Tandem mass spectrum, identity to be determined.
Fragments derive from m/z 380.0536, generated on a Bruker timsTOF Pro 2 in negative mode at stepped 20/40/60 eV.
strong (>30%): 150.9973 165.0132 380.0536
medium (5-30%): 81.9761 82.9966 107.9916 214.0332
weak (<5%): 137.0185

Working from [M-H]-: M = 380.0536 + 1.0073 = 381.0609 Da.
Accurate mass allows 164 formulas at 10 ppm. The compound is C19H15N3O2S2 (+0.8 ppm, 14 rings plus double bonds).
Assign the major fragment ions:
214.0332 C12H8NOS-, loss of C7H6N2OS
165.0132 C7H5N2OS-, loss of C12H9NOS
150.9973 C6H3N2OS-, loss of C13H11NOS
137.0185 C6H5N2S-, loss of C13H9NO2S
107.9916 C5H2NS-, loss of C14H12N2O2S
82.9966 C4H3S-, loss of C15H11N3O2S
Bond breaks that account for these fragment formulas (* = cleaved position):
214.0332 *C(=O)NC(c1ccccc1)c1cccs1
165.0132 *Cn1cnc2ccsc2c1=O
150.9973 *n1cnc2ccsc2c1=O
107.9916 *NC(*)c1cccs1
Candidate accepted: O=C(Cn1cnc2ccsc2c1=O)NC(c1ccccc1)c1cccs1, C19H15N3O2S2.
